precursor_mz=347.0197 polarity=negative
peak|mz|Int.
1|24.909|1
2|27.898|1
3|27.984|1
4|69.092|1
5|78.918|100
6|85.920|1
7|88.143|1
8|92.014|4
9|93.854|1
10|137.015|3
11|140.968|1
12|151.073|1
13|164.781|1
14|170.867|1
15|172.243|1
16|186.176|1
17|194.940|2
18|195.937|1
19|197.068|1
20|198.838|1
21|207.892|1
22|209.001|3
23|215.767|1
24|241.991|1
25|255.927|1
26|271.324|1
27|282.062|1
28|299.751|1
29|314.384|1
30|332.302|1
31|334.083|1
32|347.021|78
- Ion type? [M-H]-
- Mass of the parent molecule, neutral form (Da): 348.0274
- Neutral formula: C16H14BrFN2O
- Assign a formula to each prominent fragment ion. 78.918 Br-
- Key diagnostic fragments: 78.918 = bromide
- Proposed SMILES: O=C(Nc1ccncc1F)C1(c2ccc(Br)cc2)CCC1
- MS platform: Bruker timsTOF Pro 2
- Energy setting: 20/40/60 eV combined
- CCS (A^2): 246.4
